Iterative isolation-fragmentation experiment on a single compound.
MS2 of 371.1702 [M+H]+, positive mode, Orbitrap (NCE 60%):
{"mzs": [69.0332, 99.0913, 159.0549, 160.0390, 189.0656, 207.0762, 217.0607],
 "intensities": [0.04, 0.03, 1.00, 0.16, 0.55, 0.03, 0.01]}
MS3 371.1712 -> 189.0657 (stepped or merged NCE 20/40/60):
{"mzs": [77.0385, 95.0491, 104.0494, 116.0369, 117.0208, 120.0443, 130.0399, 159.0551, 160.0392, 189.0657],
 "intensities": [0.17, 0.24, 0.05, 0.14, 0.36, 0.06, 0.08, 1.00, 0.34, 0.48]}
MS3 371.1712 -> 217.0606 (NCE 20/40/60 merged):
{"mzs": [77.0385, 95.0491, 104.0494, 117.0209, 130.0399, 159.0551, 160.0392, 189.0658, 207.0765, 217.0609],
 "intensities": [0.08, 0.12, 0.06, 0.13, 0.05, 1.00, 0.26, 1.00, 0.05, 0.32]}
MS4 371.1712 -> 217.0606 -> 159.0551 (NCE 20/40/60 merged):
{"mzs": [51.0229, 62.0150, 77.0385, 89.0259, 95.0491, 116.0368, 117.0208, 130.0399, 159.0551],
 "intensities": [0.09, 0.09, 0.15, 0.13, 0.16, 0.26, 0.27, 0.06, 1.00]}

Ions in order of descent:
C19H23N4O4+ -(C9H14N2O2)-> C10H9N2O2+
C19H23N4O4+ -(C8H14N2O)-> C11H9N2O3+ -(C2H2O2)-> C9H7N2O+
Which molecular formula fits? C19H22N4O4. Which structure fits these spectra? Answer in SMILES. COc1ccc2c(=O)n(CC(=O)N3CCN(C(=O)C4CC4)CC3)cnc2c1.
